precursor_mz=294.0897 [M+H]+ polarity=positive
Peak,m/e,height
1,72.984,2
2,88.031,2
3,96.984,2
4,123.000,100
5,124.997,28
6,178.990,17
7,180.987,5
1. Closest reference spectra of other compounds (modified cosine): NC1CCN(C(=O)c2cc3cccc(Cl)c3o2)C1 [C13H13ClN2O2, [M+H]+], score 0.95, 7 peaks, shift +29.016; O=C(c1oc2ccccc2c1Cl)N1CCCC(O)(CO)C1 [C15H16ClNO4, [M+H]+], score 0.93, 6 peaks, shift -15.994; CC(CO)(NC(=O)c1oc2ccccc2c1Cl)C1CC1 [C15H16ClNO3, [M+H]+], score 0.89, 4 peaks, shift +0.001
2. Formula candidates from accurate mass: C15H16ClNO3 (+1.9 ppm), C12H17ClFNO4 (-2.0 ppm), C13H12FN3O4 (+4.2 ppm), C9H11N9OS (+5.8 ppm); 42 CHNOPSFCl formulas within 10 ppm
3. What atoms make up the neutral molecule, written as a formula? C15H16ClNO3
4. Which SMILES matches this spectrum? c1cc2oc(C(=O)N3CC(C)OC(C)C3)cc2cc1Cl
5. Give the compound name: 4-(5-chloro-1-benzofuran-2-carbonyl)-2,6-dimethylmorpholine
6. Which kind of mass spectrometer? Bruker timsTOF Pro 2
7. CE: 60 eV
8. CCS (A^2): 167.2
